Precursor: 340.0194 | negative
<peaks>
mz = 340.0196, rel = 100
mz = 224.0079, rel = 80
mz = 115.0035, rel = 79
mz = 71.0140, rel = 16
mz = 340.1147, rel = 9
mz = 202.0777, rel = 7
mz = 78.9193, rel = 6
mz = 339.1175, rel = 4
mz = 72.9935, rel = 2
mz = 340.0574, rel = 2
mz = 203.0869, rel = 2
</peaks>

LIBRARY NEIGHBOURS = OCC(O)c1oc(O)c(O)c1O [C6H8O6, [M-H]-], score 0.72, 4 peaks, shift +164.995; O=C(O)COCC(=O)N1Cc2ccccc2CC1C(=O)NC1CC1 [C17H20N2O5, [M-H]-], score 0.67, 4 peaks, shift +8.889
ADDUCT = [M-H]-
FORMULA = C14H16BrNO4
DIAGNOSTIC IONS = 78.9193 = bromide
GROUPS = carboxylic acid; amide; benzene ring; aryl bromide
SMILES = CC1(C)CN(C(=O)COCC(=O)O)c2ccc(Br)cc21
INSTRUMENT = Bruker timsTOF Pro 2
COLLISION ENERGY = 20 eV
CCS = 173.8
